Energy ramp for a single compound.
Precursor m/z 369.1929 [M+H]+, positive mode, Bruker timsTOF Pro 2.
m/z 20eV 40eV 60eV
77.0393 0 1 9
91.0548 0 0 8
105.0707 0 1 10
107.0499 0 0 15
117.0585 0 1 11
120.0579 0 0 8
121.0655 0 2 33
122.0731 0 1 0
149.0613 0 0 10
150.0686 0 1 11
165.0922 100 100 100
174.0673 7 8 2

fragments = 165.0922 C10H13O2+; 121.0655 C8H9O+; 107.0499 C7H7O+; 105.0707 C8H9+
formula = C20H24N4O3
smiles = COc1cc(C)c(CN(C)Cc2c(O)nnn2-c2ccccc2)cc1OC
